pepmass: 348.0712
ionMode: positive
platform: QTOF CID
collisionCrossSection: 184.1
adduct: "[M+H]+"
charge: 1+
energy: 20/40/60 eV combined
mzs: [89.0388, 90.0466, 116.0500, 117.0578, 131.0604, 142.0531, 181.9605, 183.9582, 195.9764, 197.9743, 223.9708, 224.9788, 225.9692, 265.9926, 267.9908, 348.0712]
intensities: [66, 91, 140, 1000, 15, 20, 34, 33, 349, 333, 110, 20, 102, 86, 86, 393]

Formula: C16H18BrN3O
Smiles: Brc1cncc(C2(c3nc(C4CCCCC4)no3)CC2)c1
